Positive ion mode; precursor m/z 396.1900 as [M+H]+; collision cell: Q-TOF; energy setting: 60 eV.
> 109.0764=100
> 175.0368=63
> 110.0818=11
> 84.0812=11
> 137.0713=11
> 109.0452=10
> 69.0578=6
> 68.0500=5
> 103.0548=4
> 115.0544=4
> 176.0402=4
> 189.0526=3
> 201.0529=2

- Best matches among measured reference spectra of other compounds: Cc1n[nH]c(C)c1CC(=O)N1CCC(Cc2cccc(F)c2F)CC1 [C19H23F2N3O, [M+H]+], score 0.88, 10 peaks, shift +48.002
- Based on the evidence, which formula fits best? C20H24F3N3O2
- For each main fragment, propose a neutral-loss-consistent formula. 175.0368 C8H6F3O+; 109.0764 C6H9N2+; 84.0812 C5H10N+
- Structure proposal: Cc1n[nH]c(C)c1CC(=O)N1CCCC1(C)Cc1ccc(OC(F)(F)F)cc1
- Compound: 2-(3,5-dimethyl-1H-pyrazol-4-yl)-1-(2-methyl-2-{[4-(trifluoromethoxy)phenyl]methyl}pyrrolidin-1-yl)ethan-1-one
